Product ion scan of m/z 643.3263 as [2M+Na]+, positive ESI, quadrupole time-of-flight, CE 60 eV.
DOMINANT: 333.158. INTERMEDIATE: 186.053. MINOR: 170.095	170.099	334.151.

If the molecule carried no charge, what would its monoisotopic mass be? 310.1681. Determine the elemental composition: C19H22N2O2. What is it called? N-{[3-(hydroxymethyl)phenyl]methyl}-3-methyl-1,2,3,4-tetrahydroisoquinoline-2-carboxamide. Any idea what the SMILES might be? CC1Cc2ccccc2CN1C(=O)NCc1cccc(CO)c1.
